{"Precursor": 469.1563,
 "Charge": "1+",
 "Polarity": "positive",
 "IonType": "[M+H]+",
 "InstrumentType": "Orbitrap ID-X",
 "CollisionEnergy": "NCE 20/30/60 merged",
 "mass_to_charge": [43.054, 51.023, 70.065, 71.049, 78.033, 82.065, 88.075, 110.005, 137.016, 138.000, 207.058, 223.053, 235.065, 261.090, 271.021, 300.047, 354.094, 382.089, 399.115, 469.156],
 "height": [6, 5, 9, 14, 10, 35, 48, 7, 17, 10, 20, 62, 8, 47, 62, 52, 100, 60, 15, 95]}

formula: C20H28N4O5S2
smiles: Cc1sc(-c2noc(C(C)C)n2)cc1S(=O)(=O)N1CCC(C(=O)N2CCOCC2)CC1
